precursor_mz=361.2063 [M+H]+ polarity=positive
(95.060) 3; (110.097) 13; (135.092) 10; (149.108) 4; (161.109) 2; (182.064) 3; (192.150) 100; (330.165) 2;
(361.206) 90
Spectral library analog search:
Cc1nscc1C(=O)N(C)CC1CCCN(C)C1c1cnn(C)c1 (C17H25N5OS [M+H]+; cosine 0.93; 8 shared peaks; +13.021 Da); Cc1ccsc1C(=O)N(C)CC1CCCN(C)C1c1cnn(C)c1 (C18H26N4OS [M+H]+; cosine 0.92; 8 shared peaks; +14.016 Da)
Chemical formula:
C19H28N4OS
What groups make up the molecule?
amide, tertiary amine, piperidine, thiophene, pyrazole
What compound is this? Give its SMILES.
CC(C(=O)N(C)CC1CCCN(C)C1c1cnn(C)c1)c1cccs1
Instrument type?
Bruker timsTOF Pro 2
CE:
20 eV
Collision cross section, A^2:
185.1
